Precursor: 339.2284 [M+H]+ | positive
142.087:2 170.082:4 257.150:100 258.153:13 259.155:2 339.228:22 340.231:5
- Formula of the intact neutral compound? C18H30N2O4
- Ion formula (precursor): C18H31N2O4+
- Single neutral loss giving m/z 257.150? C6H10
- Which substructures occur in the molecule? amide, piperidine, morpholine
- Annotation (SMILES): O=C(COC1CCCCC1)N1CCC(C(=O)N2CCOCC2)CC1
- What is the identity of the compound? 2-(cyclohexyloxy)-1-[4-(morpholine-4-carbonyl)piperidin-1-yl]ethan-1-one
- Instrument: Bruker timsTOF Pro 2
- Which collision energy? 20 eV
- Collision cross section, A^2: 188.2
